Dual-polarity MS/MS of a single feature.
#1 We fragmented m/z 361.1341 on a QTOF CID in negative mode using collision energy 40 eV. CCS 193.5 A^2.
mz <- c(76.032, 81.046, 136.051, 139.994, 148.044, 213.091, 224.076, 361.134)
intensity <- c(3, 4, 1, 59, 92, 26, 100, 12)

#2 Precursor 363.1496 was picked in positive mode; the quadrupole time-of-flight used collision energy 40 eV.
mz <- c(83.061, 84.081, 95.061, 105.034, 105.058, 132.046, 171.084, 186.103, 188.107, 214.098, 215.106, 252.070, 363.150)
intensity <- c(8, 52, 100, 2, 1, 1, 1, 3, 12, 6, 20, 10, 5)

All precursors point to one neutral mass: 362.1414 from 361.1341 as [M-H]-; 362.1423 from 363.1496 as [M+H]+.
- MolecularFormula: C17H22N4O3S
- Peak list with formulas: from the [M-H]- precursor, 224.076 C11H14NO2S-; 148.044 C5H10NO2S-; 81.046 C4H5N2-; 76.032 C6H4-
- Structural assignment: Cn1nccc1CNC(=O)c1ccc(S(=O)(=O)N2CCCCC2)cc1
